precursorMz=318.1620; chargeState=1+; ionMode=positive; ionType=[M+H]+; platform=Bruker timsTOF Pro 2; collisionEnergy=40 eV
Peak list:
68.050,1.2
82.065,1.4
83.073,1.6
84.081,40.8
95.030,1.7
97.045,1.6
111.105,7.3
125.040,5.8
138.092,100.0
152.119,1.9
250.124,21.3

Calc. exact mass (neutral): 317.1540
What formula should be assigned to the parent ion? C17H21FN3O2+
Fragmentation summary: 250.124 C14H17FNO2+; 125.040 C7H6FO+; 111.105 C7H13N+; 84.081 C5H10N+
Write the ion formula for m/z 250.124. C14H17FNO2+
For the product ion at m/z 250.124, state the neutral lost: C3H4N2
Assigned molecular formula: C17H20FN3O2
Unsaturation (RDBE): 9
Groups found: amide, benzene ring, pyrrolidine, pyrazole, aryl fluoride
SMILES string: O=C(CCOc1cccc(F)c1)N1CCCC1Cn1cccn1
